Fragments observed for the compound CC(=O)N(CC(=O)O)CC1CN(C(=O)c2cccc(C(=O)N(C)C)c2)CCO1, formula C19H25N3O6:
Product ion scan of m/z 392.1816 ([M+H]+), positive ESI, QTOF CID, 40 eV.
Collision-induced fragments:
Mz = [112.0767,114.0558,133.0295,148.0765,149.0247,176.0713,219.1140,220.0978,234.0767,259.1080,261.1241,275.1388,277.1188,304.1663,350.1720];
abundance = [0.093,0.028,0.037,0.062,0.074,1.000,0.036,0.023,0.067,0.029,0.258,0.023,0.075,0.147,0.035];
